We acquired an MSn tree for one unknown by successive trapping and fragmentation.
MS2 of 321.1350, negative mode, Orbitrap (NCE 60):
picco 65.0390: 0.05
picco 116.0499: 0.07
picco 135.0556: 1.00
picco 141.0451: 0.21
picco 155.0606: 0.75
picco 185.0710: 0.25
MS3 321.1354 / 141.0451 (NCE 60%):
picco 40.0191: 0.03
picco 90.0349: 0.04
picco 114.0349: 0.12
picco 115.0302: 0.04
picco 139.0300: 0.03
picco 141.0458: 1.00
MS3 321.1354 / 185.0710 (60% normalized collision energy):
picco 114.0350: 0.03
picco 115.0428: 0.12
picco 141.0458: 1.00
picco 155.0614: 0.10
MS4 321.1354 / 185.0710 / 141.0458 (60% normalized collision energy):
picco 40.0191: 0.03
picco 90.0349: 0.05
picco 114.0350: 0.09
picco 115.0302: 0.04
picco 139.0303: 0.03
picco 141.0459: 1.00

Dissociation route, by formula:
C18H17N4O2-, minus C9H12N2O2 gives C9H5N2-
C18H17N4O2-, minus C7H8N2O gives C11H9N2O-, minus C2H4O gives C9H5N2-
Adduct: [M-H]-
MolecularFormula: C18H18N4O2
What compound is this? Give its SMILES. O=C(NCCn1cnc(C2CC2)cc1=O)c1ccc2cc[nH]c2c1
